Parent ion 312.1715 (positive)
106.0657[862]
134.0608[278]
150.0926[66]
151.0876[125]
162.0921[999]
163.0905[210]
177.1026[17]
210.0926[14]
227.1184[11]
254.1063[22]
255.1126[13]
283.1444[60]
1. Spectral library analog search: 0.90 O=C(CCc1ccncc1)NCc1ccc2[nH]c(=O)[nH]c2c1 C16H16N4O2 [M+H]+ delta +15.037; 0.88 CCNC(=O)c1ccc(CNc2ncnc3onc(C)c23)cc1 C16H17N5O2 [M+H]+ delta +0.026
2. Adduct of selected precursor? [M+H]+
3. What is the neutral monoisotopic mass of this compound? 311.1634
4. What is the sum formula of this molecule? C18H21N3O2
5. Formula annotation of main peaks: 283.1444 C17H19N2O2+, 162.0921 C10H12NO+, 151.0876 C8H11N2O+, 150.0926 C9H12NO+, 134.0608 C8H8NO+, 106.0657 C7H8N+
6. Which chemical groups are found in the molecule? amide, benzene ring
7. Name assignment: 3-cyclopropyl-N-{[4-(ethylcarbamoyl)phenyl]methyl}-1H-pyrrole-2-carboxamide
8. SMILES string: CCNC(=O)c1ccc(CNC(=O)c2[nH]ccc2C2CC2)cc1
9. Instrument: Bruker timsTOF Pro 2
10. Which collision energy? 20 eV
11. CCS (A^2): 182.1
